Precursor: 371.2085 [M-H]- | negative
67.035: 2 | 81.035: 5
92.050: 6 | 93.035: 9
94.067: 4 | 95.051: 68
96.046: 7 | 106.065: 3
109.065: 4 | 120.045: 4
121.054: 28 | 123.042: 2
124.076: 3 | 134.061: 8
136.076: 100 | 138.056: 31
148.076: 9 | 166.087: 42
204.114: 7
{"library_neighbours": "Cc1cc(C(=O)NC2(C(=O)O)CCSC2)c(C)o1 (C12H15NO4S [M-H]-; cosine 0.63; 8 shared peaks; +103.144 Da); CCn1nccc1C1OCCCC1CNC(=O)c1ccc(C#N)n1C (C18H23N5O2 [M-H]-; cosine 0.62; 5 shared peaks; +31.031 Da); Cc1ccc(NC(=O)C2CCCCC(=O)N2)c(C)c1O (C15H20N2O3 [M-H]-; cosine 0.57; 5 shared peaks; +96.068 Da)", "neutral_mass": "372.2161", "formula": "C20H28N4O3", "smiles": "Cc1ccc(C2COCCN2C(=O)Nc2cn(C)nc2C2CCCCC2)o1", "instrument": "Bruker timsTOF Pro 2", "collision_energy": "40 eV", "ccs": "198.8"}
